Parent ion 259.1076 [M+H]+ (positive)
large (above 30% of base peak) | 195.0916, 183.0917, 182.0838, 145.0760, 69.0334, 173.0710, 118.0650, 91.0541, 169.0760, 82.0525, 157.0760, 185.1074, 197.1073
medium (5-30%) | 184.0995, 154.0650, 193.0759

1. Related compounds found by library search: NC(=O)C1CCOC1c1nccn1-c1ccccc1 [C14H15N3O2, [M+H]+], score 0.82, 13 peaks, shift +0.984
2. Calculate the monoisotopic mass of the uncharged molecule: 258.1004
3. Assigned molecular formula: C14H14N2O3
4. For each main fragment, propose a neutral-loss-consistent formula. 195.0916 C13H11N2+; 183.0917 C12H11N2+; 182.0838 C12H10N2+; 145.0760 C9H9N2+; 69.0334 C4H5O+
5. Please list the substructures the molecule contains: carboxylic acid, benzene ring, imidazole
6. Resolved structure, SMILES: O=C(O)C1CCOC1c1nccn1-c1ccccc1
7. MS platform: Orbitrap ID-X
8. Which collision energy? NCE 60
